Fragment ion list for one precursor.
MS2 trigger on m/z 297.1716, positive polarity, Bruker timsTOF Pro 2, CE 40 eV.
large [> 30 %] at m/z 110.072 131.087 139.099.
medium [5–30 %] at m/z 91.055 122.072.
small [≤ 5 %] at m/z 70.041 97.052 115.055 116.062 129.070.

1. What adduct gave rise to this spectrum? [M+H]+
2. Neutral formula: C17H20N4O
3. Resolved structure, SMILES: O=C(NCc1nncn1C1CC1)C1CCCc2ccccc21
